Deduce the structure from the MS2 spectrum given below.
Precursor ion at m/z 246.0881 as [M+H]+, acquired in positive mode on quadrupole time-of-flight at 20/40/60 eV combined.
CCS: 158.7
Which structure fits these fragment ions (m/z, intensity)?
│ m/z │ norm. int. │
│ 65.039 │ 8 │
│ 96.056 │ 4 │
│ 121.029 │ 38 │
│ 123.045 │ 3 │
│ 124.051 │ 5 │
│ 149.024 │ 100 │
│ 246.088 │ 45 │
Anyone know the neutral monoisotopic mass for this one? 245.0800
Deduce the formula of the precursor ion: C12H12N3O3+
Top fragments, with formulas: 149.024 C8H5O3+, 124.051 C5H6N3O+, 121.029 C7H5O2+, 96.056 C4H6N3+, 65.039 C5H5+
Give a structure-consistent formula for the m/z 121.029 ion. C7H5O2+
The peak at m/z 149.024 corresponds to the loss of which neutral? C4H7N3
Deduce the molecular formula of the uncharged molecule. C12H11N3O3
RDB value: 9
Which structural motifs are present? amide; benzene ring; pyrazole
Molecular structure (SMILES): Cn1cc(NC(=O)c2ccc3c(c2)OCO3)cn1
